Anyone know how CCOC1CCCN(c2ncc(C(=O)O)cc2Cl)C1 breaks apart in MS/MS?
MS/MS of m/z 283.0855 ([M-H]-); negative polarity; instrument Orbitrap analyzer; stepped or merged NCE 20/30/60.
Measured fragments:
41.0030,7 C2HO-
43.0186,23 C2H3O-
45.0343,4 C2H5O-
80.0504,2 C5H6N-
117.0452,4 C7H5N2-
157.0771,8 C10H9N2-
181.0072,5
193.0533,71 C10H10ClN2-
239.0951,15 C12H16ClN2O-
283.0849,100 C13H16ClN2O3-
